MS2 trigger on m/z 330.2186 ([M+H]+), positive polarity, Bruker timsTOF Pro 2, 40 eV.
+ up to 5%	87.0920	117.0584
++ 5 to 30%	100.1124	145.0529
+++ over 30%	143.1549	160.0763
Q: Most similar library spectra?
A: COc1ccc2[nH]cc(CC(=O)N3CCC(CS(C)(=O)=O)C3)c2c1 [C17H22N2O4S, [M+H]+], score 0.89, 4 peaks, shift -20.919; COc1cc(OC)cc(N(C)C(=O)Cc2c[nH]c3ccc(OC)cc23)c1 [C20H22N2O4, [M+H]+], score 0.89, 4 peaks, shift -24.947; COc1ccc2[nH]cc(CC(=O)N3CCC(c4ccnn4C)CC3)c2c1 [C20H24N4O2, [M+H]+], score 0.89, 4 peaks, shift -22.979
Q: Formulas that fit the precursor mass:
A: C10H29FN7O2P (+2.7 ppm), C19H27N3O2 (+3.0 ppm), C16H31ClF3N (+4.9 ppm); 19 CHNOPSFCl formulas within 10 ppm
Q: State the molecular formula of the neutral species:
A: C19H27N3O2
Q: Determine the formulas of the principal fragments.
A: 160.0763 C10H10NO+; 145.0529 C9H7NO+; 143.1549 C8H19N2+; 117.0584 C8H7N+; 100.1124 C6H14N+
Q: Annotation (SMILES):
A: COc1ccc2[nH]cc(CC(=O)N3CCN(C)CC3C(C)C)c2c1
Q: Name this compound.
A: 2-(5-methoxy-1H-indol-3-yl)-1-[4-methyl-2-(propan-2-yl)piperazin-1-yl]ethan-1-one
